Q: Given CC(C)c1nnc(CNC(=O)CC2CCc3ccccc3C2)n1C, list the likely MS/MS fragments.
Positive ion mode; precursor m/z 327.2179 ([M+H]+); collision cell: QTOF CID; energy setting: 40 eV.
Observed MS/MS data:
[84.081, 3] [C5H10N+]
[111.079, 3] [C7H11O+]
[126.103, 48] [C6H12N3+]
[128.062, 2] [C10H8+]
[129.070, 32] [C10H9+]
[138.103, 100] [C7H12N3+]
[145.102, 3] [C11H13+]
[155.130, 87] [C7H15N4+]
[327.218, 5] [C19H27N4O+]
CCS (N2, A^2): 177.4
